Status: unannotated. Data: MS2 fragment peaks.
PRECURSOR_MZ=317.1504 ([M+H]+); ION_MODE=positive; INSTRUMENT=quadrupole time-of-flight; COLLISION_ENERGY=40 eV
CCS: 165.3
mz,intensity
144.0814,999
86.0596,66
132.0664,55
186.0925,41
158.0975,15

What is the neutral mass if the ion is [M+H]+? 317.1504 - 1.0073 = 316.1431 Da.
Accurate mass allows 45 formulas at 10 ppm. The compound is C17H20N2O4 (+2.6 ppm, 9 rings plus double bonds).
Fragment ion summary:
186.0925 C12H12NO+, loss of C5H9NO3
144.0814 C10H10N+, loss of C7H11NO4
132.0664 C5H10NO3+, loss of C12H11NO
86.0596 C4H8NO+, loss of C13H13NO3
Structure: Cc1ccc2[nH]cc(CCC(=O)N3CCOC(C(=O)O)C3)c2c1 (C17H20N2O4).
